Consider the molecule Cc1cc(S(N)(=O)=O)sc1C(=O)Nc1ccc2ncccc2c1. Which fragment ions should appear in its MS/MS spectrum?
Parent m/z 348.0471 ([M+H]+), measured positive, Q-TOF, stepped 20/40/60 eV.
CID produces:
117.0576 20
122.9900 4 C6H3OS+
144.0684 9 C9H8N2+
145.0760 13 C9H9N2+
146.0617 21
171.0558 36 C10H7N2O+
186.9521 4 C6H3O3S2+
193.0768 4
203.9789 5 C6H6NO3S2+
206.0837 4
207.0918 5
224.0420 4
234.0777 4
239.0637 15 C14H11N2S+
267.0586 27 C15H11N2OS+
348.0471 100 C15H14N3O3S2+
